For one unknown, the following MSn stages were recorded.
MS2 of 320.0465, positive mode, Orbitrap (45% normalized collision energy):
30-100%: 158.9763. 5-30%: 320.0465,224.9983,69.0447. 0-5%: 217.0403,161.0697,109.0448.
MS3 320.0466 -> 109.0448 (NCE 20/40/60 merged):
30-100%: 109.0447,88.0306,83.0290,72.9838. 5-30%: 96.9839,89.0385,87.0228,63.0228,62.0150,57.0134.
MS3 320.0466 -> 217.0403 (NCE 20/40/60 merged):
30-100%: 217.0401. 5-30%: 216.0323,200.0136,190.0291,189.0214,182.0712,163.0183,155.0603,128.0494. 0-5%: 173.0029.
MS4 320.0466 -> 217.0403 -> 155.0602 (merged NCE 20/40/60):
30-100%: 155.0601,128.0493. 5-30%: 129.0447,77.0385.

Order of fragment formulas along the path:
C14H12Cl2N5+ -(C3H4ClN2)-> C11H8ClN3+
Precursor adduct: [M+H]+
Top-ranked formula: C14H11Cl2N5
Report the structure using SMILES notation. Clc1ccc(CNc2cc(-n3ccnc3)ncn2)c(Cl)c1
